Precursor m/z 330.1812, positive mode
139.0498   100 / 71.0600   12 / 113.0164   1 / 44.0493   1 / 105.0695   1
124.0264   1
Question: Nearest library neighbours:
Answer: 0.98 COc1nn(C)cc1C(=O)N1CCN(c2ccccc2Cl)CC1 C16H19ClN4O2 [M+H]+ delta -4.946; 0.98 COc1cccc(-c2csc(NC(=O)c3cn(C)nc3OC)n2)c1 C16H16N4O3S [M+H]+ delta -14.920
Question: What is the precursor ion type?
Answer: [M+H]+
Question: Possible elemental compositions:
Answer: C18H23N3O3 (-0.1 ppm), C16H25F2N3S (+0.6 ppm), C13H24ClN7O (+2.5 ppm), C12H29Cl2N5O (-3.0 ppm); 17 CHNOPSFCl formulas within 5 ppm
Question: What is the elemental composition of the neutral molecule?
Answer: C18H23N3O3
Question: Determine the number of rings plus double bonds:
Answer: 9
Question: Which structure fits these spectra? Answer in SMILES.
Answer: C1CC(CNC(=O)c2cn(C)nc2OC)(c2ccccc2)CCO1
Question: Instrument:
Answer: Orbitrap ID-X
Question: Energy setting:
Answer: 60% (normalized)
